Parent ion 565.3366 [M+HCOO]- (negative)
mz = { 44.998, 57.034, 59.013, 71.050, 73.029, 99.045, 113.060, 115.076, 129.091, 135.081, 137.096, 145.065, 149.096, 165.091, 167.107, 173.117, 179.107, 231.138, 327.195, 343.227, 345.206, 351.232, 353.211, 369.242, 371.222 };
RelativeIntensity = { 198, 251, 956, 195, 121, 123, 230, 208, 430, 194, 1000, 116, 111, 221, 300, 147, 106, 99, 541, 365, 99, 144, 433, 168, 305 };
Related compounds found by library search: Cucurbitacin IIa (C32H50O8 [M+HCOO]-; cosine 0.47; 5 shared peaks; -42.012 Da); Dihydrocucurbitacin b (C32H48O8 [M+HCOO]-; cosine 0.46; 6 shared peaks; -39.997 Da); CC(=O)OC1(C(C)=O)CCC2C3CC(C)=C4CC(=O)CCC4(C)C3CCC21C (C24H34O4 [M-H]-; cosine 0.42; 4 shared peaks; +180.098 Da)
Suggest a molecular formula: C30H48O7
Identify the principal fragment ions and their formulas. 327.195 C21H27O3-; 137.096 C9H13O-; 59.013 C2H3O2-
Natural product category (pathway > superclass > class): Terpenoids; Triterpenoids; Cucurbitane triterpenoids
Structural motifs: ketone, alcohol, steroid-type tetracycle
Deduced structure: CC(C)(O)CCC(=O)C(C)(O)C1C(O)CC2(C)C3CC=C4C(CC(O)C(O)C4(C)C)C3(C)C(=O)CC12C
Which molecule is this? Cucurbitacin IIb
Source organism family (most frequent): Cucurbitaceae
Instrument: Orbitrap ID-X
CE: NCE 60
